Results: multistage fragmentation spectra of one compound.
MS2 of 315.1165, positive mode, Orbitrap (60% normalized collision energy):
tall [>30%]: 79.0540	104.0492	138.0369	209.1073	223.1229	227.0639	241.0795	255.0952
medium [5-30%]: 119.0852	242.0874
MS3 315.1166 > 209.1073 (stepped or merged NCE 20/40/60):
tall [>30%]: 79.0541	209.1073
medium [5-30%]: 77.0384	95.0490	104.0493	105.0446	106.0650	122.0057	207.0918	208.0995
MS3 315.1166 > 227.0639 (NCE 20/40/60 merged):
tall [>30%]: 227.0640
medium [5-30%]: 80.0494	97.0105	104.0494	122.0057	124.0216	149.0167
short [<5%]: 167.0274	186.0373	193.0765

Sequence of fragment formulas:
C17H19N2O2S+ -(C3H6O2S)-> C14H13N2+
C17H19N2O2S+ -(C4H8O2)-> C13H11N2S+
ADDUCT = [M+H]+
FORMULA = C17H18N2O2S
SMILES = COC(=O)CSc1nc(-c2ccccc2)nc2c1CCCC2
